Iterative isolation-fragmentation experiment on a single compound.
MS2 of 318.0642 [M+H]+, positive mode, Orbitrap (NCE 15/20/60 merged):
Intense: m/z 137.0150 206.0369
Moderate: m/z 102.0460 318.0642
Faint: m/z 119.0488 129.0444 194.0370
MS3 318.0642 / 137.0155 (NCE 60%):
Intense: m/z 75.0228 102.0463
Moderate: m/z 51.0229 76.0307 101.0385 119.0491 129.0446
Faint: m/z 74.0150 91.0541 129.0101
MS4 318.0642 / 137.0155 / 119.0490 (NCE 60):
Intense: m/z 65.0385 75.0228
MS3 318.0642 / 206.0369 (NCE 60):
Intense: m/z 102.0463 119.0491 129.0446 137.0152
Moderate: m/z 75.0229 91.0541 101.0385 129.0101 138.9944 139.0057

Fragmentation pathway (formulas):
C15H13ClN3O3+, minus C4H4N2O2 gives C11H9ClNO+
Q: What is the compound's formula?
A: C15H12ClN3O3
Q: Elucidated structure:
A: Cc1nc(CNC(=O)c2cnco2)oc1-c1ccc(Cl)cc1
